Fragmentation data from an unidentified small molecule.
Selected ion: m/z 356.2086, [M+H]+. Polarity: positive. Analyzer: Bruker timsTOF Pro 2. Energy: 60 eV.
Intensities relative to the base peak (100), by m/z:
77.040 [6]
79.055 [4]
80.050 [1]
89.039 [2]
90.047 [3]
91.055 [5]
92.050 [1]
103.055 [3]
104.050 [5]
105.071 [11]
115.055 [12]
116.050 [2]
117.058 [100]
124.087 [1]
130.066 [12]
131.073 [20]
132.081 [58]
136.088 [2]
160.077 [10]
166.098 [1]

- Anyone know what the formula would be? C19H25N5O2
- Structure, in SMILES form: Cc1n[nH]c(C2CCOC2CN(C)C(=O)c2ccc(C3CC3)nc2C)n1
